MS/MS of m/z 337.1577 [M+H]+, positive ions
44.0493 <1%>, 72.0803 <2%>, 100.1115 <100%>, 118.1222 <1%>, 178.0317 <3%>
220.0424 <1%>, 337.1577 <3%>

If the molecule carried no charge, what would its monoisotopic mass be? 336.1508
Based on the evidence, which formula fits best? C17H24N2O3S
Peak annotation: 100.1115 C6H14N+
Compound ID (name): 2-(diethylamino)ethyl (2-methyl-3-oxo-3,4-dihydro-2H-1,4-benzothiazin-2-yl)acetate
What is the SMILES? CCN(CC)CCOC(=O)CC1(C)Sc2ccccc2NC1=O
Instrument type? Orbitrap ID-X
Which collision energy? NCE 30%
